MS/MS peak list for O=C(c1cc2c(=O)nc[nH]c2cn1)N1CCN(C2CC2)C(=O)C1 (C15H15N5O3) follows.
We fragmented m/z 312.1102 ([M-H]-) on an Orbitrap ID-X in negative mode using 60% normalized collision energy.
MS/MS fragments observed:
strong (>30%): 145.0275 [C7H3N3O-] 146.0354 [C7H4N3O-]
medium (5-30%): 201.0411 [C9H5N4O2-] 159.0431 200.0333 [C9H4N4O2-] 199.0254 [C9H3N4O2-] 171.0306 [C8H3N4O-] 148.0146 94.0167 41.9981 [CNO-] 122.0117 65.9980 [C3NO-]
